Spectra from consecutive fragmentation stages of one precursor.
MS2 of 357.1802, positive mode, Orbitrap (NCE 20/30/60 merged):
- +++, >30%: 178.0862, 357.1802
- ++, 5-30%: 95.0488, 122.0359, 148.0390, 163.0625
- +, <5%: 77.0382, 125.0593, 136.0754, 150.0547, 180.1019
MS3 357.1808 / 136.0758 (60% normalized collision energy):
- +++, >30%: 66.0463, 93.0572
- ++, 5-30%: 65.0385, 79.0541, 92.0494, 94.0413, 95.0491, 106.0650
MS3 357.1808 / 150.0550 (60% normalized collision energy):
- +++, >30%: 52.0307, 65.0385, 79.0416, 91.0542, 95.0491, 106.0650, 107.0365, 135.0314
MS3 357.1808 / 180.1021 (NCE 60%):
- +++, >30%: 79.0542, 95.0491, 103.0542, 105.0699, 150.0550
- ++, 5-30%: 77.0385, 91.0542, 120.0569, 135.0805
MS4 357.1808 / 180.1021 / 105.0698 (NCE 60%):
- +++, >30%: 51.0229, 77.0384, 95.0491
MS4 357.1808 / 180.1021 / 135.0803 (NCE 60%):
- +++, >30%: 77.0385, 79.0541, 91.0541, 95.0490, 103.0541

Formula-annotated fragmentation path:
C20H25N2O4+, minus C12H15NO3 gives C8H10NO+
C20H25N2O4+, minus C10H11NO2 gives C10H14NO2+, minus CH3NO gives C9H11O+
What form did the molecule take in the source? [M+H]+. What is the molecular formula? C20H24N2O4. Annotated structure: COc1ccc(C(C)=NN=C(C)c2ccc(OC)cc2OC)c(OC)c1.
